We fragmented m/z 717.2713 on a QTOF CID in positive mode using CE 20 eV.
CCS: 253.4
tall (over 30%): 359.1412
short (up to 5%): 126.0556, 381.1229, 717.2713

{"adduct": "[2M+H]+", "formula": "C19H19FN2O4", "smiles": "COc1ccccc1Oc1ccc(NC(=O)C2CCNC(=O)C2)cc1F"}
